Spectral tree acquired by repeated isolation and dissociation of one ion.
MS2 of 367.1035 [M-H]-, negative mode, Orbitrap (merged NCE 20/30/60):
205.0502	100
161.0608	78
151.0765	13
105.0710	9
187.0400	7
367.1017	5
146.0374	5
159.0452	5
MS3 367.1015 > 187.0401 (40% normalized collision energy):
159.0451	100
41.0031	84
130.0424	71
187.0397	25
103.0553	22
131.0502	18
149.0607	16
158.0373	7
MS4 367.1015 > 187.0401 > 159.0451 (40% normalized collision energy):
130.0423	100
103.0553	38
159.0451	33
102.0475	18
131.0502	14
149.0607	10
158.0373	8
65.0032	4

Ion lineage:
C17H19O9- -(C6H12O6)-> C11H7O3- -(CO)-> C10H7O2-
FORMULA	C17H20O9
CLASS	Organooxygen compounds / Carbohydrates and carbohydrate conjugates
NP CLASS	Shikimates and Phenylpropanoids; Coumarins
NAME	Cnidioside A
SMILES	O=C(O)CCc1cc2ccoc2cc1OC1OC(CO)C(O)C(O)C1O
